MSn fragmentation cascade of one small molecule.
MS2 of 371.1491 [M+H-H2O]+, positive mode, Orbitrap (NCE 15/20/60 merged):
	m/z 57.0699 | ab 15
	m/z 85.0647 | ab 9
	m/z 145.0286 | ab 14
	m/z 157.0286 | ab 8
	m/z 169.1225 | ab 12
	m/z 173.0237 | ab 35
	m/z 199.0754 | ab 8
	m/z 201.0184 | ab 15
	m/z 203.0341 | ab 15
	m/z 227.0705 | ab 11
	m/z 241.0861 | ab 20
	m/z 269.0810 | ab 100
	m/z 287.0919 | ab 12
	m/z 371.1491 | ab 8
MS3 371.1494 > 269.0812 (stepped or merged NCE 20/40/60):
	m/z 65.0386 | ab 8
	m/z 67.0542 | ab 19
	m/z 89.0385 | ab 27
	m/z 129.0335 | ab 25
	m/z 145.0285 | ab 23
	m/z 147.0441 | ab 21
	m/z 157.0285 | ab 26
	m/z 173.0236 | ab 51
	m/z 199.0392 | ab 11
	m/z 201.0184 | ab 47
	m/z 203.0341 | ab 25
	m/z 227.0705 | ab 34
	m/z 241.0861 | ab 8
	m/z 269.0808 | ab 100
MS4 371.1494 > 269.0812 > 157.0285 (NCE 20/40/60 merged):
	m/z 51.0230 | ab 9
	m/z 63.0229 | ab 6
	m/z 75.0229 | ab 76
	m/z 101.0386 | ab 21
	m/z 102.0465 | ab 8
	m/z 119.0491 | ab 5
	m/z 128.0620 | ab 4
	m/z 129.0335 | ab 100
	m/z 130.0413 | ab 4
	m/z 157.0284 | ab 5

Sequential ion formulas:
C21H23O6+ -(C5H10O2)-> C16H13O4+ -(C6H8O2)-> C10H5O2+
Q: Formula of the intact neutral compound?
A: C21H24O7
Q: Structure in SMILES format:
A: CC(C)CC(=O)OC(COc1c2occc2cc2ccc(=O)oc12)C(C)(C)O
Q: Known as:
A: Heraclenol 2'-O-isovalerate
